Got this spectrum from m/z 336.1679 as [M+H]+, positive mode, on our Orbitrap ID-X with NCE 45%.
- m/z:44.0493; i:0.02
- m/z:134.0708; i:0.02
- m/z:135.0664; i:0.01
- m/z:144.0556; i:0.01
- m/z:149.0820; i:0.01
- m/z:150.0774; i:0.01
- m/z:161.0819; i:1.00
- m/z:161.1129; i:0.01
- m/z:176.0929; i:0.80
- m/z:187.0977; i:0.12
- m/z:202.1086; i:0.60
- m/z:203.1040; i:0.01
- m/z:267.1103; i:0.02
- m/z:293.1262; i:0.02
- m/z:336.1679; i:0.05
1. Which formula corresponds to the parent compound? C16H17N9
2. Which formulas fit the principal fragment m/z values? 202.1086 C10H12N5+; 187.0977 C10H11N4+; 176.0929 C8H10N5+; 161.0819 C8H9N4+
3. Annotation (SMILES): C1CN(c2ncnc3cc[nH]c23)CCN1c1ncnc2c1ncn2C
